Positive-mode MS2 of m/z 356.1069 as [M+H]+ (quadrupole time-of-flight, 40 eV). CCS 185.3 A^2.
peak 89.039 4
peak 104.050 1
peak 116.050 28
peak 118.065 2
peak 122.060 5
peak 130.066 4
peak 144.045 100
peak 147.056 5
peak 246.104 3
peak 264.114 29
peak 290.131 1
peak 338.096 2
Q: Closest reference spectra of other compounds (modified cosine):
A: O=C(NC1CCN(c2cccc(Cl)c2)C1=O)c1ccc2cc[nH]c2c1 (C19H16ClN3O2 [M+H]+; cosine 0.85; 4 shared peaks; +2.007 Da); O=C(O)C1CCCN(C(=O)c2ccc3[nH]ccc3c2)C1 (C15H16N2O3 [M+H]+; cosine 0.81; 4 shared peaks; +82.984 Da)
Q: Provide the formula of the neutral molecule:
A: C18H17N3O3S
Q: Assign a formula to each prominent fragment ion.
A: 264.114 C16H14N3O+; 144.045 C9H6NO+; 116.050 C8H6N+
Q: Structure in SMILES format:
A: c1c(C#N)ccc(C(=O)Nc2cccc(N3CCCS3(=O)=O)c2)c1C
